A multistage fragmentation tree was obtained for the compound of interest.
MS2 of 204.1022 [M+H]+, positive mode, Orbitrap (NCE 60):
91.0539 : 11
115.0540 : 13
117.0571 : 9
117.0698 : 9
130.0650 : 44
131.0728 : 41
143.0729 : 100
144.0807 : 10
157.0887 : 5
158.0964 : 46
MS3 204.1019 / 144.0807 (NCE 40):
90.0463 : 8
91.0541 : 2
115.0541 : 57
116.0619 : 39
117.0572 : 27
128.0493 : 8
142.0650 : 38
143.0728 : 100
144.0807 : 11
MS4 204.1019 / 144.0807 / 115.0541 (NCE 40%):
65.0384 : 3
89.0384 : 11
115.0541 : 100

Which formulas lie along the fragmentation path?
C12H14NO2+, minus C2H4O2 gives C10H10N+, minus CH3N gives C9H7+
Formula: C12H13NO2
Smiles: CC(C(=O)O)c1cn(C)c2ccccc12
